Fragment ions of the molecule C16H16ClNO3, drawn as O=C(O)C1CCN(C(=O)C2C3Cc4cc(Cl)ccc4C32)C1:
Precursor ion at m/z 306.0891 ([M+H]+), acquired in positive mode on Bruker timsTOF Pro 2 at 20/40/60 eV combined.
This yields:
mass/charge: 70.0655, 98.0604, 116.0708, 127.0546, 128.0625, 149.0155, 156.0574, 163.0314, 191.0261, 306.0898
Relative: 4.9, 17.5, 47.5, 38.0, 100.0, 2.9, 31.6, 33.1, 70.3, 23.1
Collision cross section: 174.6
